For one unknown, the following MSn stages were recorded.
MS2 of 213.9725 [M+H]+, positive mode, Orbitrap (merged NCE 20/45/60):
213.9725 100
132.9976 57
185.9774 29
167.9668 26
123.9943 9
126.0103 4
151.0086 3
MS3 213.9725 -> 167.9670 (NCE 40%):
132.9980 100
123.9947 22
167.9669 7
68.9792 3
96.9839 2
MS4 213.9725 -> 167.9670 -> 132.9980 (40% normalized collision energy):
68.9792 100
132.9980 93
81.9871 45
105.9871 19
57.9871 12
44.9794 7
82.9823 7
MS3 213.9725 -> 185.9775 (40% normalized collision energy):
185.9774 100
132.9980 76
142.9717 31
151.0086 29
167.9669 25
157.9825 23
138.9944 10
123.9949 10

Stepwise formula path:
C8H5ClNO2S+ -(CH2O2)-> C7H3ClNS+ -(Cl)-> C7H3NS+
C8H5ClNO2S+ -(CO)-> C7H5ClNOS+
formula	C8H4ClNO2S
smiles	O=C(O)c1nc2cc(Cl)ccc2s1
